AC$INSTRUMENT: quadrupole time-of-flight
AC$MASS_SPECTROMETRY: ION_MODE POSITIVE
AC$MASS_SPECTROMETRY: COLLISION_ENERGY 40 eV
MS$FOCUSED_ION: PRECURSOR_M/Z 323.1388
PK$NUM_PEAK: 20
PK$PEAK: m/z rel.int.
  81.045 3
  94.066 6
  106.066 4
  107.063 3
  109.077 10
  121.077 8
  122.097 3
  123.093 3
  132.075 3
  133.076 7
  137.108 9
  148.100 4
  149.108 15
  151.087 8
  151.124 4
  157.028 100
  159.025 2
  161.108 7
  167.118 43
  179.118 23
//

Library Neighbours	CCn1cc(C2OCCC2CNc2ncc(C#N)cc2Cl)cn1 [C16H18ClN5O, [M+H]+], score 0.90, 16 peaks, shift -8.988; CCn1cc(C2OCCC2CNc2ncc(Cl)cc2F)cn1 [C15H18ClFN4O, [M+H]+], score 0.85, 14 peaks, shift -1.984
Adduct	[M+H]+
Formula	C14H19ClN6O
Fragments	179.118 C10H15N2O+; 167.118 C9H15N2O+; 157.028 C5H6ClN4+; 151.087 C8H11N2O+; 149.108 C9H13N2+; 137.108 C8H13N2+; 121.077 C7H9N2+; 109.077 C6H9N2+
Smiles	C1COC(c2cnn(CC)c2)C1CNc1ncnc(N)c1Cl
